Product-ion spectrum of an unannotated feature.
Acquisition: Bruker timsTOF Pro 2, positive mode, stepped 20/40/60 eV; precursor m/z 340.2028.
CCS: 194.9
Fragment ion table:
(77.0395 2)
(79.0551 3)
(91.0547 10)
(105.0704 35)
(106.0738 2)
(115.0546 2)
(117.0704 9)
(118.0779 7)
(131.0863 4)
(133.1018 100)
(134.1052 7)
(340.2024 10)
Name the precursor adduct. [M+H]+. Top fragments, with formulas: 133.1018 C10H13+; 105.0704 C8H9+; 91.0547 C7H7+. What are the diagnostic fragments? 91.0547 = benzyl/tropylium, 77.0395 = phenyl. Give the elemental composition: C20H25N3O2. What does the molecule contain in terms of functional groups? amide, tertiary amine, benzene ring, pyridine, piperazine. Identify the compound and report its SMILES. CC(C)c1ccc(CN2CCN(C(=O)c3cc[nH]c(=O)c3)CC2)cc1. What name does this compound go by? 4-(4-{[4-(propan-2-yl)phenyl]methyl}piperazine-1-carbonyl)-1,2-dihydropyridin-2-one.
